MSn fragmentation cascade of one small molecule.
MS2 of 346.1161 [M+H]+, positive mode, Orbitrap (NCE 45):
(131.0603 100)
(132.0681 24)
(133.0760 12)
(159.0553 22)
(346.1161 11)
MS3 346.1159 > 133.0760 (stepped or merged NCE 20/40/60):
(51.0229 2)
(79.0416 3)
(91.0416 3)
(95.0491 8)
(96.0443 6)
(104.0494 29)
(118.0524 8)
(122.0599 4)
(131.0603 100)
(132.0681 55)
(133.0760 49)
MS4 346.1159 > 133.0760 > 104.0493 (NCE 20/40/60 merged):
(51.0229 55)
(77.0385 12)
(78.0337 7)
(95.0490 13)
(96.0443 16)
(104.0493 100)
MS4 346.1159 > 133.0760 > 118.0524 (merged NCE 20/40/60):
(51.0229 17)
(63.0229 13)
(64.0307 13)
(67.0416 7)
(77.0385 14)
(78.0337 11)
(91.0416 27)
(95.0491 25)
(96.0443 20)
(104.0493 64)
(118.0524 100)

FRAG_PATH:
C18H15F3N3O+ -(C10H6F3NO)-> C8H9N2+ -(CH3N)-> C7H6N+
C18H15F3N3O+ -(C10H6F3NO)-> C8H9N2+ -(CH3)-> C7H6N2+
{"formula": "C18H14F3N3O", "smiles": "O=C(Cc1c[nH]c2ncccc12)N1CCc2c1cccc2C(F)(F)F"}
